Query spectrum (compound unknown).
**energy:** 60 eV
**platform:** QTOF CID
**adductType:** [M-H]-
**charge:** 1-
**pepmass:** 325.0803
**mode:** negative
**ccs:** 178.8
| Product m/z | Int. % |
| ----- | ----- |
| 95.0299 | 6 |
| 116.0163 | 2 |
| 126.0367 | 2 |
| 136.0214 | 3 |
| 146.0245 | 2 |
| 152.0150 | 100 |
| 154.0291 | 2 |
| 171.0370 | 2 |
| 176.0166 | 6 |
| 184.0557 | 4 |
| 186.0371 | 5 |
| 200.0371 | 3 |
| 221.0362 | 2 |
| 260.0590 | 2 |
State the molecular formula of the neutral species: C15H13F3N2O3
Functional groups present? amide; benzene ring; pyridine; aryl fluoride
Proposed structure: Cn1cc(C(=O)Nc2ccc(F)cc2OCC(F)F)ccc1=O
